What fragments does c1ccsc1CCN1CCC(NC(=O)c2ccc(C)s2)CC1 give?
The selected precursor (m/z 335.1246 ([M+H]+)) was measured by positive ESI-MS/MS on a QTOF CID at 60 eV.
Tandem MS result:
ions = [(77.040, 94, "C6H5+"), (78.048, 33, "C6H6+"), (85.012, 21, "C4H5S+"), (97.012, 83, "C5H5S+"), (111.027, 570, "C6H7S+"), (125.006, 999, "C6H5OS+")]
CCS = 178.5
